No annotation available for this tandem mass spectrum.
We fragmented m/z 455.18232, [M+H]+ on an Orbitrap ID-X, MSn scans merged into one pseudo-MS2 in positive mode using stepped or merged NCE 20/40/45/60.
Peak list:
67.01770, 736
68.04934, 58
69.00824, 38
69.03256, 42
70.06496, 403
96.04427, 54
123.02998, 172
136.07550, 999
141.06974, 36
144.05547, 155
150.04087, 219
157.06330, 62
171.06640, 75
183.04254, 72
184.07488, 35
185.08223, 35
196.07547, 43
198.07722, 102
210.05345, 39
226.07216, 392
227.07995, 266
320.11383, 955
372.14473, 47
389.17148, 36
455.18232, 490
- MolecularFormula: C25H22N6O3
- Give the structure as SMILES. CC#CC(=O)N1CCC(n2c(=O)n(-c3ccc(Oc4ccccc4)cc3)c3c(N)ncnc32)C1
- Any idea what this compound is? Tirabrutinib
